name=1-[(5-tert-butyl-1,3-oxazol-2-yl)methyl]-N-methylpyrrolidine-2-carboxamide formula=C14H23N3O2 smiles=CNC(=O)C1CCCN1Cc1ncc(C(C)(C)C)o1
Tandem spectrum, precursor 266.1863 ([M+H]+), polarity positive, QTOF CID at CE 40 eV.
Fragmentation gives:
68.0496 5 C4H6N+
70.0651 100 C4H8N+
77.0386 2
79.0543 10
80.0493 3 C5H6N+
81.0575 8 C5H7N+
82.0650 2 C5H8N+
94.0651 13 C6H8N+
96.0809 86 C6H10N+
138.0918 43 C8H12NO+
141.1027 20 C7H13N2O+
207.1503 8 C12H19N2O+
Collision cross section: 166.5
